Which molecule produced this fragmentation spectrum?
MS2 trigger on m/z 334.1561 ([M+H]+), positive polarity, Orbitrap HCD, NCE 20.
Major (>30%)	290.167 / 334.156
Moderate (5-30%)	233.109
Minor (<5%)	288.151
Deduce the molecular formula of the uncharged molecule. C17H20FN3O3. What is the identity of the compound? Pefloxacin. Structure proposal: CCn1cc(C(=O)O)c(=O)c2cc(F)c(N3CCN(C)CC3)cc21.
